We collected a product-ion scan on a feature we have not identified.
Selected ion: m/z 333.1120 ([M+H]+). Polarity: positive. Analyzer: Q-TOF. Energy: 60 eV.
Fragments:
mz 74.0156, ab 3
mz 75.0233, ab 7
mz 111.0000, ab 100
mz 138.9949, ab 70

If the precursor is [M+H]+, then M = 333.1120 - 1.0073 = 332.1047 Da.
Formula: C16H17ClN4O2, +2.2 ppm, RDBE 10 (one of 81 candidates at 10 ppm).
Here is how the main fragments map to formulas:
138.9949 C7H4ClO+, loss of C9H14N4O
111.0000 C6H4Cl+, loss of C10H14N4O2
75.0233 C6H3+, loss of C10H15ClN4O2
74.0156 C6H2+, loss of C10H16ClN4O2
It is 1-(4-chlorobenzoyl)-N-(1H-pyrazol-4-yl)piperidine-3-carboxamide, C16H17ClN4O2; SMILES string O=C(Nc1cn[nH]c1)C1CCCN(C(=O)c2ccc(Cl)cc2)C1.
